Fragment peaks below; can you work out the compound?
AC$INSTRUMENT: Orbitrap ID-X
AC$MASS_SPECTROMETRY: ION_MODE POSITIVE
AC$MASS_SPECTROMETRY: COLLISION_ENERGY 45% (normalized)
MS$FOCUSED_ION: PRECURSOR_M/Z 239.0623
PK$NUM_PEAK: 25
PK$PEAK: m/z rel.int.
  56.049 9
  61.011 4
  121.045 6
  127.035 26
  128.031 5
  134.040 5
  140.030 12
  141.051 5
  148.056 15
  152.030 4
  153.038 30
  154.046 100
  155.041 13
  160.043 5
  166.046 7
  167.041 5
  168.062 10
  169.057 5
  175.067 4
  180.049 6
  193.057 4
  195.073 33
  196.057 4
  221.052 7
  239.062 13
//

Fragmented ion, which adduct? [M+H]+. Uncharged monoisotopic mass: 238.0554. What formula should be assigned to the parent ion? C11H9F2N2O2+. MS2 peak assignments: 221.052 C11H7F2N2O+, 195.073 C10H9F2N2+, 193.057 C10H7F2N2+, 180.049 C9H6F2N2+, 160.043 C9H5FN2+. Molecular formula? C11H8F2N2O2. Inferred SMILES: Cc1c(C(=O)O)cnn1-c1ccc(F)cc1F.
